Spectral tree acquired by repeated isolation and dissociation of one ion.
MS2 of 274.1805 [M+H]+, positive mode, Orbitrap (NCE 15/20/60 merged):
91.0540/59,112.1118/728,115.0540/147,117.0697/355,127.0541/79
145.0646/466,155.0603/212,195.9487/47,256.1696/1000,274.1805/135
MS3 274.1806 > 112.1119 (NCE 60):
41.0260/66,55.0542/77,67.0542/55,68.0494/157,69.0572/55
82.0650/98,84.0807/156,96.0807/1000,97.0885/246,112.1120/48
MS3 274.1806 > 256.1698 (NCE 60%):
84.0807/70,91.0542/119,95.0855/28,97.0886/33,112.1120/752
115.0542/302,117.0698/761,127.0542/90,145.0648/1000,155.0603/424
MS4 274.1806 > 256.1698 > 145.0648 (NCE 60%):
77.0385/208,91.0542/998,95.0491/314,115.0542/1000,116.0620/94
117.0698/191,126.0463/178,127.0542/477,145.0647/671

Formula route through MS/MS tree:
C17H24NO2+ -(C10H10O2)-> C7H14N+
C17H24NO2+ -(H2O)-> C17H22NO+ -(C7H13N)-> C10H9O+
{"formula": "C17H23NO2", "smiles": "CC(C)(O)C1CCCN1C(=O)C1CC1c1ccccc1"}
